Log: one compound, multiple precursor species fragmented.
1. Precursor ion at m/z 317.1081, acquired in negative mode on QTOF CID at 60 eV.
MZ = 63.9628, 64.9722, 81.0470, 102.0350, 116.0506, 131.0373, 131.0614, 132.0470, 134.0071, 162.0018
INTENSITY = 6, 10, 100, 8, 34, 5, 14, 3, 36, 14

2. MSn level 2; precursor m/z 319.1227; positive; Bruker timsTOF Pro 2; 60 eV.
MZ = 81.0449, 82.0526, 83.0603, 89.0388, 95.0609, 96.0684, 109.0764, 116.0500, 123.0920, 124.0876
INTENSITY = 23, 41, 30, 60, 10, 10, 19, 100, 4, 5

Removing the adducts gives 318.1154 from 317.1081 as [M-H]-; 318.1154 from 319.1227 as [M+H]+.
formula	C15H18N4O2S
fragments	from the [M+H]+ precursor, 116.0500 C8H6N+, 89.0388 C7H5+, 83.0603 C4H7N2+, 82.0526 C4H6N2+, 81.0449 C4H5N2+
smiles	Cc1ccc(C#N)cc1S(=O)(=O)NCCCn1ccnc1C
